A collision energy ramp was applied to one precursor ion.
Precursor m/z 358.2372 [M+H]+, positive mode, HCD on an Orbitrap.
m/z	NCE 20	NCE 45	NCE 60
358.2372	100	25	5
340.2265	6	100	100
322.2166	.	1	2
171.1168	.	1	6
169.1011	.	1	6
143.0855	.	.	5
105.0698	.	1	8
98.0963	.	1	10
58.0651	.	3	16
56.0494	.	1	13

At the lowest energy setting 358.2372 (C22H32NO3+) is the base peak; at the highest, 340.2265 (C22H30NO2+) is.
fragments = 340.2265 C22H30NO2+; 58.0651 C3H8N+; 56.0494 C3H6N+
formula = C22H31NO3
smiles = C=C1C2CC3(C1O)C1CC4C5(C)CCC(O)C4(C1N(CC)C5)C3CC2=O
name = Songorine
main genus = Aconitum
